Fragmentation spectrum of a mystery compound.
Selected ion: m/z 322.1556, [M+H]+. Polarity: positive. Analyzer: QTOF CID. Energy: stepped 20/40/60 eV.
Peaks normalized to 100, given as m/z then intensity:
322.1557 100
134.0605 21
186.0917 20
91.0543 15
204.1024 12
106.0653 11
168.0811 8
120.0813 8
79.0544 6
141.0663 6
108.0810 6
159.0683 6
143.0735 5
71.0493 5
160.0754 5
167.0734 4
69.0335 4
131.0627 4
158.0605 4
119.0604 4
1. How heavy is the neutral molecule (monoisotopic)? 321.1477
2. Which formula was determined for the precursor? C19H20N3O2+
3. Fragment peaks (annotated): 186.0917 C12H12NO+, 134.0605 C8H8NO+, 91.0543 C7H7+
4. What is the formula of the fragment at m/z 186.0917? C12H12NO+
5. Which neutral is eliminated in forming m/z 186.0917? C7H8N2O
6. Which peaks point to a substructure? 91.0543 = benzyl/tropylium
7. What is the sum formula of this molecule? C19H19N3O2
8. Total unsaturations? 12
9. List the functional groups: amide; benzene ring; imidazole
10. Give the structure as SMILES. O=C(Nc1cccc(Cn2cnc3ccccc32)c1)C1CCOC1
